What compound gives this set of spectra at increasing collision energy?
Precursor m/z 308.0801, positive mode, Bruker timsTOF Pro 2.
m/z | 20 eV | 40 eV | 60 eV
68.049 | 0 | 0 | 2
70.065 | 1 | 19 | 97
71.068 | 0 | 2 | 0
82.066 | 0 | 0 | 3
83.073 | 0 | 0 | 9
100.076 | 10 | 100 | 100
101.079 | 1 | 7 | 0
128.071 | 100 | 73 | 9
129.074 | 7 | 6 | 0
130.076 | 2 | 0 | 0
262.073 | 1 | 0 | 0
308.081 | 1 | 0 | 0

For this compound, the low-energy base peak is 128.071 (C6H10NO2+) and the high-energy base peak is 100.076 (C5H10NO+).
Q: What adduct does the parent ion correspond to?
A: [M+H]+
Q: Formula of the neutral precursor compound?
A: C14H14ClN3O3
Q: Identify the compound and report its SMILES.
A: O=C(O)C1CCCN1Cc1nc(-c2cccc(Cl)c2)no1
